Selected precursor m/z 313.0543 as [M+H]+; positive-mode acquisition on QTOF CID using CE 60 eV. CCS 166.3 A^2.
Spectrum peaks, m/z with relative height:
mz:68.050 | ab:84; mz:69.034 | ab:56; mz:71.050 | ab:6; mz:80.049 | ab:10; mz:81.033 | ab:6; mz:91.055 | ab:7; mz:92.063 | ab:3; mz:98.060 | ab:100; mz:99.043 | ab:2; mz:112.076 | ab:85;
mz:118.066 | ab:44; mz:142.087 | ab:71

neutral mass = 312.0473
precursor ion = C13H18BrN2O2+
fragments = 142.087 C7H12NO2+; 118.066 C8H8N+; 112.076 C6H10NO+; 98.060 C5H8NO+; 91.055 C7H7+; 80.049 C5H6N+; 69.034 C4H5O+; 68.050 C4H6N+
formula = C13H17BrN2O2
rdbe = 6
groups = amide, aniline nitrogen, benzene ring, aryl bromide
smiles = O=C(NCCNc1cccc(Br)c1)C1CCOC1
name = N-{2-[(3-bromophenyl)amino]ethyl}oxolane-3-carboxamide
